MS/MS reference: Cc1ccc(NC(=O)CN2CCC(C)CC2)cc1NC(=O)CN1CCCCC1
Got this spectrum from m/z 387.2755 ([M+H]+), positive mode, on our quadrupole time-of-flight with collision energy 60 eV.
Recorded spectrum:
```
	98.097:1.00 "C6H12N+"
	112.113:0.89 "C7H14N+"
	70.066:0.14 "C4H8N+"
	69.071:0.03 "C5H9+"
```
CCS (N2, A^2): 204.0
